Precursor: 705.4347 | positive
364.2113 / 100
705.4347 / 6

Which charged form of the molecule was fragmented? [2M+Na]+
What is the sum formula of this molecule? C19H27N5O
Instrument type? Bruker timsTOF Pro 2
Which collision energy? 20 eV
CCS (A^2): 268.4
